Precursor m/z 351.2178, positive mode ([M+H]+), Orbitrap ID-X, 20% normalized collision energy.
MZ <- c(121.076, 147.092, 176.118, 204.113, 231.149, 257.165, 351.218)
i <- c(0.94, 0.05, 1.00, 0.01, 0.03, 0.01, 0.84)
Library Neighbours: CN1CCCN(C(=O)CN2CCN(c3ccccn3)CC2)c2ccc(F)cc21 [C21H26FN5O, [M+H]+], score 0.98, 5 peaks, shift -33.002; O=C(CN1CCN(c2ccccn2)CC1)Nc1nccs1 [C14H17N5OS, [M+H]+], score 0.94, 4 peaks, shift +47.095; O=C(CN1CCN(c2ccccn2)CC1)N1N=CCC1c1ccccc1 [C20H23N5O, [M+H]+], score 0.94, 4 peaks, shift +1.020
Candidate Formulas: C17H31FO6 (+0.2 ppm), C21H26N4O (-0.4 ppm), C13H28ClFN8 (-1.2 ppm), C13H30N6O3S (+1.5 ppm); 13 CHNOPSFCl formulas within 5 ppm
Formula: C21H26N4O
Fragments: 176.118 C10H14N3+, 147.092 C9H11N2+, 121.076 C7H9N2+
Smiles: O=C(CN1CCN(c2ccccn2)CC1)N1CC(Cc2ccccc2)C1
